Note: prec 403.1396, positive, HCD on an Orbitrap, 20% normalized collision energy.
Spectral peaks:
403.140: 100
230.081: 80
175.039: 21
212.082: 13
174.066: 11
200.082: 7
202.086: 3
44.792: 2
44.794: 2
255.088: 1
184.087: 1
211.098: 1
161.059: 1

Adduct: [M+H]+
Neutral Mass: 402.1328
Precursor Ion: C22H19N4O4+
Fragments: 230.081 C13H12NO3+, 212.082 C12H10N3O+, 200.082 C11H10N3O+, 175.039 C10H7O3+, 174.066 C9H8N3O+
Formula: C22H18N4O4
Groups: amide; methoxy; benzene ring; pyridine; furan
Smiles: COc1cccc2cc(C(=O)N3CC(n4nc(-c5ccncc5)ccc4=O)C3)oc12
